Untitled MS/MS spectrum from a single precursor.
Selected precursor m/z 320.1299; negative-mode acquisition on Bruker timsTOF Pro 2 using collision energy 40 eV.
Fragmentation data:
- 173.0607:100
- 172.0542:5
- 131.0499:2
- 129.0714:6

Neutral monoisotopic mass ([M-H]-): 320.1299 + 1.0073 = 321.1372 Da
With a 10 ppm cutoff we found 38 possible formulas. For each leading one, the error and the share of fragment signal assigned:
C13H19N7OS 0.0 ppm, 100%
C17H20FNO4 -1.4 ppm, 100%
C20H19NO3 +2.1 ppm, 100%
Rather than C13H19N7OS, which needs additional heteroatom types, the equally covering C20H19NO3 is selected (+2.1 ppm, RDBE 12).
Interpretation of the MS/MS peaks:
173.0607 C11H9O2-, loss of C9H9NO
172.0542 C11H8O2-, loss of C9H10NO
129.0714 C10H9-, loss of C10H9NO3
Interpreted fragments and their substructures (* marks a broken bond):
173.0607 *c1cc(=O)c2cc(C)cc(C)c2o1
172.0542 *c1cc(=O)c2cc(C)cc(C)c2o1
It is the C20H19NO3 compound drawn as Cc1ccc(C)c(NC(=O)c2cc(=O)c3cc(C)cc(C)c3o2)c1.
